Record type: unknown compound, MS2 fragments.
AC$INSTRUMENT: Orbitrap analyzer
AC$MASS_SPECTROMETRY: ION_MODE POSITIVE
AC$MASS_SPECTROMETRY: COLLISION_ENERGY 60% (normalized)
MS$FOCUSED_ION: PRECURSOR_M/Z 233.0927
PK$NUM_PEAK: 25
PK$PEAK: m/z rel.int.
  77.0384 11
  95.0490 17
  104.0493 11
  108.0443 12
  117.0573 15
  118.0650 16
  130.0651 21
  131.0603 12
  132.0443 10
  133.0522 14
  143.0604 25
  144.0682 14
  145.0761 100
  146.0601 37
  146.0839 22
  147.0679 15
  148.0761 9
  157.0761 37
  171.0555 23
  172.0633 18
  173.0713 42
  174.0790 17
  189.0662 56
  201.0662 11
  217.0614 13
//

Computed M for [M+H]+: 233.0927 - 1.0073 = 232.0854
A 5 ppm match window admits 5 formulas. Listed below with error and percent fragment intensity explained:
C7H15F3N2OS -1.3 ppm, 14%
C9H13FN2O4 -2.2 ppm, 9%
C12H12N2O3 +2.7 ppm, 100%
C10H14F2N2S +3.7 ppm, 15%
C10H17O4P -4.4 ppm, 5%
No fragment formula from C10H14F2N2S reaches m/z 189.0662, yet C12H12N2O3 explains it as C10H9N2O2+.
Given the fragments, C12H12N2O3 is the most plausible formula (+2.7 ppm; RDBE 8).
The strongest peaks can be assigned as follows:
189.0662 C10H9N2O2+, loss of C2H4O
174.0790 C10H10N2O+, loss of C2H3O2
173.0713 C10H9N2O+, loss of C2H4O2
172.0633 C10H8N2O+, loss of C2H5O2
171.0555 C10H7N2O+, loss of C2H6O2
157.0761 C10H9N2+, loss of C2H4O3
146.0839 C9H10N2+, loss of C3H3O3
145.0761 C9H9N2+, loss of C3H4O3
143.0604 C9H7N2+, loss of C3H6O3
Fragment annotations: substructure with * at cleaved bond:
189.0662 *c1ccccc1-n1ncc(C(=O)O)c1*
157.0761 *c1ccccc1-n1ncc(*)c1C
The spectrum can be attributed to 1-(2-methoxyphenyl)-5-methyl-1H-pyrazole-4-carboxylic acid, C12H12N2O3, COc1ccccc1-n1ncc(C(=O)O)c1C.
Be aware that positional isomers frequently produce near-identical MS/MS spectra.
